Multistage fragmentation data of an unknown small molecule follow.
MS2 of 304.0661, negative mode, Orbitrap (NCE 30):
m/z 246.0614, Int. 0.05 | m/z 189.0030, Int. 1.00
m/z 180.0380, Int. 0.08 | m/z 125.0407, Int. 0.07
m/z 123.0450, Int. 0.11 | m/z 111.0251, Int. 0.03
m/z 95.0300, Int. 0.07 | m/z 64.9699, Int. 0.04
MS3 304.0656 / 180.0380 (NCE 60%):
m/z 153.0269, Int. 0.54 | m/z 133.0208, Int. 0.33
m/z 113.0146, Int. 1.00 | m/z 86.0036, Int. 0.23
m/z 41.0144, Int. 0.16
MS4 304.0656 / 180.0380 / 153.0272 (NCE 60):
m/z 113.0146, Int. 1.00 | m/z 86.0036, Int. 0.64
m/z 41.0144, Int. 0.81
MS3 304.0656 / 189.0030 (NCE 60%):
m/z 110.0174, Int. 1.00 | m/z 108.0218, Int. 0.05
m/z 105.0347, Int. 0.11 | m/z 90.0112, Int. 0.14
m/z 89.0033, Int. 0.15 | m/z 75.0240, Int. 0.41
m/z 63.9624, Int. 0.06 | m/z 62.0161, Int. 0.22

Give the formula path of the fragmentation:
C12H15FNO5S-, minus C5H9NO2 gives C7H6FO3S-
{"adduct": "[M-H]-", "formula": "C12H16FNO5S", "smiles": "CCCN(CC(=O)O)S(=O)(=O)c1ccc(OC)c(F)c1"}
